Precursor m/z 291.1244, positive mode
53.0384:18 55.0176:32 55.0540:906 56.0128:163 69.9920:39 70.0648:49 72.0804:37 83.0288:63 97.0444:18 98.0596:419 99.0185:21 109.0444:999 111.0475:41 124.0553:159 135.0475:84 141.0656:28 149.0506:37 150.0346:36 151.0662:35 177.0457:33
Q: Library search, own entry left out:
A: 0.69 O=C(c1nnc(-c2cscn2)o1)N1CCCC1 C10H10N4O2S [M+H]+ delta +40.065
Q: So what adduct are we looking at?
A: [M+H]+
Q: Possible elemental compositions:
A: C13H19FO6 (+1.9 ppm), C14H15FN4O2 (-2.7 ppm), C17H22S2 (+2.9 ppm); 15 CHNOPSFCl formulas within 5 ppm
Q: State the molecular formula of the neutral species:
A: C14H15FN4O2
Q: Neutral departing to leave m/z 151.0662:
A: C6H8N2O2
Q: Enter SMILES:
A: O=C(Nc1nc(Cc2ccc(F)cc2)no1)N1CCCC1
Q: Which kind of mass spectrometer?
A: Orbitrap ID-X
Q: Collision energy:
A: NCE 60
